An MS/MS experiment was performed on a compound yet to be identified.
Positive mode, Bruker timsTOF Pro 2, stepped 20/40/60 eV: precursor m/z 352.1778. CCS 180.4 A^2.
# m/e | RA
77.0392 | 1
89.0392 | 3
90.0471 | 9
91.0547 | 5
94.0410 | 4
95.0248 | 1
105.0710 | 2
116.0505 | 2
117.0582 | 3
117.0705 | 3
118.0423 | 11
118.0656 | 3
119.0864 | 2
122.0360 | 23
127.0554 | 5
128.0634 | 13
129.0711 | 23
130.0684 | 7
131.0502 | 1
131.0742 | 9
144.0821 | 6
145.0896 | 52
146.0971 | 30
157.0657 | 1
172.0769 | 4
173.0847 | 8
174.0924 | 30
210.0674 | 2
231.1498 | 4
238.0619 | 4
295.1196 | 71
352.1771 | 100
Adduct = [M+H]+
Formula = C19H21N5O2
Smiles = c1(C(=O)N(Cc2ccc(C(=O)NC3CC3)cc2)C2CC2)cncnc1N
Name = 4-amino-N-cyclopropyl-N-{[4-(cyclopropylcarbamoyl)phenyl]methyl}pyrimidine-5-carboxamide
